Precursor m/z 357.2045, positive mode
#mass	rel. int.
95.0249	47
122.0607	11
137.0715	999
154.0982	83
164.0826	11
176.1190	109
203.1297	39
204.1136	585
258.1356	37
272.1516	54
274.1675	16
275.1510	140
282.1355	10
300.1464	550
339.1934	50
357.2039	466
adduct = [M+H]+
candidate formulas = C10H26ClFN10O (+2.4 ppm), C18H24N6O2 (+3.2 ppm), C13H22F2N10 (-6.9 ppm); 48 CHNOPSFCl formulas within 10 ppm
formula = C18H24N6O2
fragments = 339.1934 C18H23N6O+, 300.1464 C15H18N5O2+, 275.1510 C14H19N4O2+, 272.1516 C14H18N5O+, 204.1136 C11H14N3O+, 176.1190 C10H14N3+, 154.0982 C7H12N3O+, 137.0715 C7H9N2O+
neutral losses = H2O (water) to 339.1934
smiles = CCCn1cc(C(=O)NC2CC(=O)N(C3CC3)C2c2ccnn2C)cn1
instrument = Bruker timsTOF Pro 2
collision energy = 20 eV
ccs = 195.9
